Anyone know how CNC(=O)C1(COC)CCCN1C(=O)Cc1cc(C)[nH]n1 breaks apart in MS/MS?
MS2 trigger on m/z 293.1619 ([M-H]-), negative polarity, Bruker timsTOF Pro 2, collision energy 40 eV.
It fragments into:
**S >30%** 93.046 [C5H5N2-], 95.061 [C5H7N2-], 121.041 [C6H5N2O-], 171.114 [C8H15N2O2-]
**M 5-30%** 112.077 [C6H10NO-], 139.088 [C7H11N2O-], 189.054
**W <5%** 80.050 [C5H6N-], 102.055 [C4H8NO2-], 111.058 [C5H7N2O-], 111.092 [C6H11N2-], 125.073 [C6H9N2O-], 262.119 [C13H16N3O3-]
